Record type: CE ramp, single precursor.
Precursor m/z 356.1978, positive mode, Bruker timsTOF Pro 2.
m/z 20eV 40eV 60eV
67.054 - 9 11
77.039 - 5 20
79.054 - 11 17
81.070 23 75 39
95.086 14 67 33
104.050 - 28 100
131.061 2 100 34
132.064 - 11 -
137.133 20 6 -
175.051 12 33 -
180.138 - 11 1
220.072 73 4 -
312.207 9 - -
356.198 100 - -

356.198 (C20H26N3O3+) dominates at low energy and 104.050 (C7H6N+) at high energy.
ADDUCT: [M+H]+
FRAGMENTS: 220.072 C10H10N3O3+; 180.138 C11H18NO+; 175.051 C9H7N2O2+; 137.133 C10H17+; 131.061 C8H7N2+; 104.050 C7H6N+; 95.086 C7H11+; 81.070 C6H9+
FORMULA: C20H25N3O3
SMILES: CC1CCN(C(=O)COc2nnc(-c3ccccc3)o2)C2CCCCC12
NAME: 1-(4-methyl-decahydroquinolin-1-yl)-2-[(5-phenyl-1,3,4-oxadiazol-2-yl)oxy]ethan-1-one
